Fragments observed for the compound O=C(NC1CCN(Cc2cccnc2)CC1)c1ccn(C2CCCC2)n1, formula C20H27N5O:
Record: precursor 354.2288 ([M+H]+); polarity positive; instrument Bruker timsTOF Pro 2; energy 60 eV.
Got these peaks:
{"peak_list": [[92.0499,100],[95.0245,44],[94.0654,22],[82.0656,18],[163.0870,10],[65.0393,6],[175.1242,6],[80.0499,2]]}
